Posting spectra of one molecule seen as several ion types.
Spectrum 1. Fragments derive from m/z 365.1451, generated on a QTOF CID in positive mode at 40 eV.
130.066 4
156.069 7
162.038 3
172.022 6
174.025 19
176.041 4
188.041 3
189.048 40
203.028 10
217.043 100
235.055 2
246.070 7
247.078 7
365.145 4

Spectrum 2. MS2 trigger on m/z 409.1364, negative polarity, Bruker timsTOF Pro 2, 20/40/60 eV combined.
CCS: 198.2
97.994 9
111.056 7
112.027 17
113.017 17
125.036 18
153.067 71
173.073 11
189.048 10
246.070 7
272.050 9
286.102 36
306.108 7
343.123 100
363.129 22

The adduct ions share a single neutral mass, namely 364.1378 from 365.1451 as [M+H]+, 364.1382 from 409.1364 as [M+HCOO]-.
{"formula": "C17H21FN4O2S", "fragments": "from the [M+H]+ precursor, 246.070 C12H12N3OS+, 217.043 C11H9N2OS+, 189.048 C10H9N2S+, 176.041 C9H8N2S+, 156.069 C7H9FN2O+", "smiles": "CNC(=O)CN(CCCF)C(=O)c1cccc(-n2ccnc2SC)c1"}
